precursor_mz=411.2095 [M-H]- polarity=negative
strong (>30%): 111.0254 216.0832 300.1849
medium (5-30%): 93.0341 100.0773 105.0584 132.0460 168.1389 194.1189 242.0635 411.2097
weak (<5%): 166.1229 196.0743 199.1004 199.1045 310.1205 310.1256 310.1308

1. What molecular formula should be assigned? C24H29FN2O3
2. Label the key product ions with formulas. 300.1849 C18H24N2O2-; 216.0832 C13H11FNO-; 111.0254 C6H4FO-
3. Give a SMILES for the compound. c1(OCc2cccc(NC(=O)C3CCN(C(=O)C(C)(C)C)CC3)c2)cccc(F)c1
4. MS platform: Bruker timsTOF Pro 2
5. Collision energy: 40 eV
6. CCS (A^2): 215.2
